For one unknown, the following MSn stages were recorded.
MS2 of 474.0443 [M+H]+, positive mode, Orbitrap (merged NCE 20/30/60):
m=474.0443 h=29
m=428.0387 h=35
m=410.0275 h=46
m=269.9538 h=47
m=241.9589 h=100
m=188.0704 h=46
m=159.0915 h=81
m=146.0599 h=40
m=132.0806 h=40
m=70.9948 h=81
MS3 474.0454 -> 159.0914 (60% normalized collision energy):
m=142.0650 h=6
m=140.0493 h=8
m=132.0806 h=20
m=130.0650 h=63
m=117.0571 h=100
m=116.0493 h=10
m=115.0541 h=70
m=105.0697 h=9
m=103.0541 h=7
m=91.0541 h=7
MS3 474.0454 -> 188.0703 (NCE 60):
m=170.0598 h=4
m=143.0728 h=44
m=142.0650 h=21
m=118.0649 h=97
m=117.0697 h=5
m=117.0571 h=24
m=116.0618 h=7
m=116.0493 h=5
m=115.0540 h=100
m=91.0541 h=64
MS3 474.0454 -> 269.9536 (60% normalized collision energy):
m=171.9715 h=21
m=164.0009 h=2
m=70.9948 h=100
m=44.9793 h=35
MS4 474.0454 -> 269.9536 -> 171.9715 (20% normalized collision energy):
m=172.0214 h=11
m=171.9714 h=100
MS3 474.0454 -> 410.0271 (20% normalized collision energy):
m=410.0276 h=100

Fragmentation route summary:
C22H18Cl2N3O3S+ -(C12H7Cl2NO3S)-> C10H11N2+
C22H18Cl2N3O3S+ -(C11H8Cl2N2OS)-> C11H10NO2+
C22H18Cl2N3O3S+ -(C11H12N2O2)-> C11H6Cl2NOS+
C22H18Cl2N3O3S+ -(CH4O3)-> C21H14Cl2N3S+
Formula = C22H17Cl2N3O3S
Smiles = O=C(Cc1csc(-c2c(Cl)cccc2Cl)n1)NC(Cc1c[nH]c2ccccc12)C(=O)O
